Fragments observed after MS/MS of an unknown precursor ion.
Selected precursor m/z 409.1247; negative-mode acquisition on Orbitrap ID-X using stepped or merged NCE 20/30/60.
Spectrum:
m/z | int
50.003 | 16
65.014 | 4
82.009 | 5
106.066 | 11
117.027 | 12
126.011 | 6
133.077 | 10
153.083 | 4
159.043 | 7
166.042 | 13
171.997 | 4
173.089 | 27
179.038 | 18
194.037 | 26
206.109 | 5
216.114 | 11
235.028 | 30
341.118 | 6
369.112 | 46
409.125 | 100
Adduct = [M-H]-
Formula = C19H21ClF2N4O2
Smiles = CC(C)Cn1ncc(C(=O)NC2CCN(c3ccc(Cl)cc3)C2=O)c1C(F)F
